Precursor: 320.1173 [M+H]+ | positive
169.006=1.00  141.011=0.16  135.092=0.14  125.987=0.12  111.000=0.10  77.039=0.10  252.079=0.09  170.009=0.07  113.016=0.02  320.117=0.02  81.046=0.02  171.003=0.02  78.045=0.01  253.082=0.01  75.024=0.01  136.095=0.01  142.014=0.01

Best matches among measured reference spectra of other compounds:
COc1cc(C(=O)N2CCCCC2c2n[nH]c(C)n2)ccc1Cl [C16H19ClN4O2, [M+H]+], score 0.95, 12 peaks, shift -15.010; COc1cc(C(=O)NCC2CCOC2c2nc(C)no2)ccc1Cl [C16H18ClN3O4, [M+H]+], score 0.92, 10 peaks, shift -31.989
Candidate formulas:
C11H21ClF3N3S (+1.1 ppm), C16H18ClN3O2 (+4.0 ppm), C12H24Cl2FNO3 (-5.3 ppm), C13H22ClN3O2S (-6.6 ppm), C17H13N5O2 (+9.7 ppm); 50 CHNOPSFCl formulas within 10 ppm
Elemental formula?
C16H18ClN3O2
Functional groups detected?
amide, methoxy, benzene ring, piperidine, pyrazole, aryl chloride
Assigned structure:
COc1cc(C(=O)N2CCCCC2c2cn[nH]c2)ccc1Cl
Which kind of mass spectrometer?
Bruker timsTOF Pro 2
CE:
20/40/60 eV combined
